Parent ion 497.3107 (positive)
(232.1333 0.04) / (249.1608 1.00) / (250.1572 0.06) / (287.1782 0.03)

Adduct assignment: [2M+H]+
Neutral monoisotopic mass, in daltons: 248.1525
Assigned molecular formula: C14H20N2O2
SMILES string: Cc1cccc(CC(=O)N2CCOC(CN)C2)c1
Which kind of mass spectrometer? Bruker timsTOF Pro 2
Which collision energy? 20 eV
CCS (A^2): 221.6
